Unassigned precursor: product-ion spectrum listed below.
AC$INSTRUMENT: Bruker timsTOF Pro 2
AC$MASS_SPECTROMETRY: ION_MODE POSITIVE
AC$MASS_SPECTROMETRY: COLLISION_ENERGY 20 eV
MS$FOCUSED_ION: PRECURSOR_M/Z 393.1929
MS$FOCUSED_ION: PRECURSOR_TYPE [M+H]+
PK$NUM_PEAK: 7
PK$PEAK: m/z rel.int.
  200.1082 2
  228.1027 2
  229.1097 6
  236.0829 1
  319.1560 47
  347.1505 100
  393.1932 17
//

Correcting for [M+H]+, the parent compound comes out at 393.1929 - 1.0073 = 392.1856 Da.
Of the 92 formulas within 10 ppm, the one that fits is C22H24N4O3 (+2.0 ppm, RDBE 13).
Peak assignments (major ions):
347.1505 C20H19N4O2+, loss of ethanol (C2H6O)
319.1560 C19H19N4O+, loss of C3H6O2
229.1097 C12H13N4O+, loss of C10H12O2
Fragment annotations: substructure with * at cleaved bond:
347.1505 *C(C(=O)N1CCC(c2nc(-c3ccccn3)no2)CC1)c1ccccc1
229.1097 *N1CCC(c2nc(-c3ccccn3)no2)CC1
Solution: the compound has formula C22H24N4O3 and SMILES CCOC(C(=O)N1CCC(c2nc(-c3ccccn3)no2)CC1)c1ccccc1.
